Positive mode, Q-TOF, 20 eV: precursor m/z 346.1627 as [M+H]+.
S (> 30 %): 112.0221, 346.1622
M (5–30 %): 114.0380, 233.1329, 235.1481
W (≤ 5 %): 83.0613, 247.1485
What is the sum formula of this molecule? C15H27N3O2S2. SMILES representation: n1cc(CN2CCN(S(=O)(=O)CCC(C)(C)C)CC2)sc1C.
